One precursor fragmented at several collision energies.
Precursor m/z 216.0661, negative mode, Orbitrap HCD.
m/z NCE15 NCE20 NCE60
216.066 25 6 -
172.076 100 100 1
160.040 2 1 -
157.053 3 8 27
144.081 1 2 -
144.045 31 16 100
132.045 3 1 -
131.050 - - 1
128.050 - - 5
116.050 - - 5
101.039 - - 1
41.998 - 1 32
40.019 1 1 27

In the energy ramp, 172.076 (C11H10NO-) starts as the base peak and 144.045 (C9H6NO-) ends as it.
ADDUCT	[M-H]-
FRAGMENTS	172.076 C11H10NO-; 157.053 C10H7NO-; 144.045 C9H6NO-; 41.998 CNO-
FORMULA	C12H11NO3
SMILES	CC(C(=O)O)n1ccc2ccccc2c1=O
